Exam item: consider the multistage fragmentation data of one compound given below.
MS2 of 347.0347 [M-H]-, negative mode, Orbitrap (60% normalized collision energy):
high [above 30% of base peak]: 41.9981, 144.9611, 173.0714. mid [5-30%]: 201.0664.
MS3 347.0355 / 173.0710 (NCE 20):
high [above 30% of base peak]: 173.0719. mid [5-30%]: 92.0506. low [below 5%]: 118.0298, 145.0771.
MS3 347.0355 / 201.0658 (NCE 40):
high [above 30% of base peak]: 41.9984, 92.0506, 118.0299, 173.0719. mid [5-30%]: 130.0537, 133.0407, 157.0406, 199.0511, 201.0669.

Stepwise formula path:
C17H13Cl2N2O2-, minus C7H4Cl2O gives C10H9N2O-
C17H13Cl2N2O2-, minus C6H4Cl2 gives C11H9N2O2-
FORMULA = C17H14Cl2N2O2
SMILES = O=C(Nc1ccc(N2CCCC2=O)cc1)c1ccc(Cl)c(Cl)c1
